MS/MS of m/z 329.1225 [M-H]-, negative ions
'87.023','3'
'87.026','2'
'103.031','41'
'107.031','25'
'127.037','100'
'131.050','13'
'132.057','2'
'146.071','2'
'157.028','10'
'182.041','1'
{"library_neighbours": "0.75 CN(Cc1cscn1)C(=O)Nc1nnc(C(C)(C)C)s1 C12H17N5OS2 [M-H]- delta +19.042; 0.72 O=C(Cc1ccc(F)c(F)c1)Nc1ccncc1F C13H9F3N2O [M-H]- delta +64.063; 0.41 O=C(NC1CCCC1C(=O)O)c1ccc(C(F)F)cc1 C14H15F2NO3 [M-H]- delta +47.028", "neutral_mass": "330.1292", "candidate_formulas": "C19H20ClFN2 (-0.4 ppm), C17H16F2N4O (+1.7 ppm), C10H22N2O10 (+7.1 ppm); 59 CHNOPSFCl formulas within 10 ppm", "formula": "C17H16F2N4O", "precursor_ion": "C17H15F2N4O-", "smiles": "CN(CC(=O)NCCc1cc(F)cc(F)c1)c1ccc(C#N)cn1", "instrument": "Bruker timsTOF Pro 2", "collision_energy": "40 eV", "ccs": "177.7"}
